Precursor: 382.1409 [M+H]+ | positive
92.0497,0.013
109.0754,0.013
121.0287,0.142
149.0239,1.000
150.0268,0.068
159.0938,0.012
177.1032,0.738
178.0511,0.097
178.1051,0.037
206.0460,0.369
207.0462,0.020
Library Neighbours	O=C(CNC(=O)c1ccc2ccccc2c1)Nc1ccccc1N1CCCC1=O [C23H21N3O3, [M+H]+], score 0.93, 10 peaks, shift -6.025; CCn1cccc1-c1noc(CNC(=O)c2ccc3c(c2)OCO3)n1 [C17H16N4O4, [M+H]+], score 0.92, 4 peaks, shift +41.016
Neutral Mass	381.1325
Formula	C20H19N3O5
Fragments	206.0460 C10H8NO4+, 178.0511 C9H8NO3+, 177.1032 C10H13N2O+, 149.0239 C8H5O3+, 121.0287 C7H5O2+
Smiles	O=C(CNC(=O)c1ccc2c(c1)OCO2)Nc1cccc(N2CCCC2=O)c1
Instrument	Bruker timsTOF Pro 2
Collision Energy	stepped 20/40/60 eV
Ccs	186.4
